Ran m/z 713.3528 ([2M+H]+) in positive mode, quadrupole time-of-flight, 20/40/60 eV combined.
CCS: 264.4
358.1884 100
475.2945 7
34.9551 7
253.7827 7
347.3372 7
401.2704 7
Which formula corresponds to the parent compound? C20H24N2O4
